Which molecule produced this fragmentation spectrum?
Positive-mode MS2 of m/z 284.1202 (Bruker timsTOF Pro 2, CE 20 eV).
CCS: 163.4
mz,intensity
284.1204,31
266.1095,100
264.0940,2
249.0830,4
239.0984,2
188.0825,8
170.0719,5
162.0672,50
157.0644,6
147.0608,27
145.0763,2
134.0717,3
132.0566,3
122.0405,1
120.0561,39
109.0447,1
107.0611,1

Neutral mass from [M+H]+: 284.1202 - 1.0073 = 283.1129 Da.
Got 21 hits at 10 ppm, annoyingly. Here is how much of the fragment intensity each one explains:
C16H14FN3O +2.9 ppm, 74%
C9H22N3O3PS +3.4 ppm, 45%
C8H18FN5O3S +5.2 ppm, 44%
The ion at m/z 147.0608 discriminates the candidates: C16H14FN3O gives C10H8F+, while C9H22N3O3PS offers no subformula.
Most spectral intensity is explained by C16H14FN3O; it sits at +2.9 ppm with RDBE 11.
Going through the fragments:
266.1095 C16H13FN3+, loss of water (H2O)
188.0825 C10H10N3O+, loss of C6H5F
162.0672 C8H8N3O+, loss of C8H7F
147.0608 C10H8F+, loss of C6H7N3O
120.0561 C6H6N3+, loss of C10H9FO
Solution: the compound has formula C16H14FN3O and SMILES N#Cc1cccnc1N1CC(O)CC1c1ccc(F)cc1.
